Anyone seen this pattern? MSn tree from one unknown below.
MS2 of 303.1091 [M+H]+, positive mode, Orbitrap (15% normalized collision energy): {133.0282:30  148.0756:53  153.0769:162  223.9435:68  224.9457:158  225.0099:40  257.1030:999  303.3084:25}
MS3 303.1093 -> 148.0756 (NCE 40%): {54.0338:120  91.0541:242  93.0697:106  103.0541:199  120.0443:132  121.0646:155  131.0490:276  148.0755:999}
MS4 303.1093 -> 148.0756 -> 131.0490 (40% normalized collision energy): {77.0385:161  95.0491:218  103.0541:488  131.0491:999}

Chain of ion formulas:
C14H15N4O4+ -(C5H5N3O3)-> C9H10NO+ -(H3N)-> C9H7O+
formula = C14H14N4O4
smiles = O=C(O)C1c2ccccc2OCCN1C(=O)Cn1nccn1
name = 4-[2-(2H-1,2,3-triazol-2-yl)acetyl]-2,3,4,5-tetrahydro-1,4-benzoxazepine-5-carboxylic acid
